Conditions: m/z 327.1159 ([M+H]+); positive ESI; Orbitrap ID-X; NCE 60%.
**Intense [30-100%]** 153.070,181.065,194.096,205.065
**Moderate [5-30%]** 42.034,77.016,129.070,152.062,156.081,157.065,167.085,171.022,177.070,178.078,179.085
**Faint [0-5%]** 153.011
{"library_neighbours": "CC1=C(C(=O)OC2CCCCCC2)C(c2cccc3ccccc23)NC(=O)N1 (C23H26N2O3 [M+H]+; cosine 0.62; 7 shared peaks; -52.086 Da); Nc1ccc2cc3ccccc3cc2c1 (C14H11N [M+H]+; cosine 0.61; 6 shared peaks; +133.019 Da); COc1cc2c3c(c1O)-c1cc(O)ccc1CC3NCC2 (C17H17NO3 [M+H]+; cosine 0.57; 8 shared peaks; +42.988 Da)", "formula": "C18H18N2O2S", "smiles": "CCOC(=O)C1=C(C)NC(=S)NC1c1ccc2ccccc2c1"}
